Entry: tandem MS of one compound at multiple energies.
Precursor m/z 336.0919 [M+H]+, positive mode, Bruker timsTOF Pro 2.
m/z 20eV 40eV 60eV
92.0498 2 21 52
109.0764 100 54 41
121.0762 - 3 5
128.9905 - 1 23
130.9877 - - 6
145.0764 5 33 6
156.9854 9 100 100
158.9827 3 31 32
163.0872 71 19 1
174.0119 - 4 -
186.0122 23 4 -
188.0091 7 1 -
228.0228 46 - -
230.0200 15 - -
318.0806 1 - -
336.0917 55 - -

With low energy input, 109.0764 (C6H9N2+) is the prominent product ion; with high energy input, 156.9854 (C7H3ClFO+) is.
Formula: C16H15ClFN3O2
Smiles: Cc1ccc(NC(=O)CCNC(=O)c2ccc(Cl)cc2F)nc1
